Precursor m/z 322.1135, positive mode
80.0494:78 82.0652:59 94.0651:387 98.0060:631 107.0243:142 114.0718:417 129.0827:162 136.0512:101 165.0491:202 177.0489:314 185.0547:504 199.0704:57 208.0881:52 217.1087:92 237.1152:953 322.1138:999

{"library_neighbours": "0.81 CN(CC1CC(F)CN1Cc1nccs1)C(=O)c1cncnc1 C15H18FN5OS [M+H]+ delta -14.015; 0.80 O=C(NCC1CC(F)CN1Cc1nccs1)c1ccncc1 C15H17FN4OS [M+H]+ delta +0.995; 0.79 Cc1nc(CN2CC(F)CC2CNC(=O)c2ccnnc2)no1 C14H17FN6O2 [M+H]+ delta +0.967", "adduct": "[M+H]+", "formula": "C14H16FN5OS", "smiles": "O=C(NCC1CC(F)CN1Cc1nccs1)c1ccnnc1", "instrument": "Bruker timsTOF Pro 2", "collision_energy": "stepped 20/40/60 eV", "ccs": "171.1"}
